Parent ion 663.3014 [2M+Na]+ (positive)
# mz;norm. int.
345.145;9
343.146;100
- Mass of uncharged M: 320.1558
- Elemental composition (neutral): C17H24N2O2S
- Instrument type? Bruker timsTOF Pro 2
- Which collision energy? 40 eV
- Collision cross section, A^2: 255.3
